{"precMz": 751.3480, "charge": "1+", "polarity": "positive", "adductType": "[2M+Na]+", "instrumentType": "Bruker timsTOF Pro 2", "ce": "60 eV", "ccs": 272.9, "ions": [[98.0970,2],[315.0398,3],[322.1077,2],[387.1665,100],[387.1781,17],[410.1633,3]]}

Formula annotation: C22H24N2O3
What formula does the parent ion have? C44H48N4NaO6+
SMILES: Cc1ccc(CN2C(=O)CCC2C(=O)N2CCc3cc(O)ccc3C2)cc1
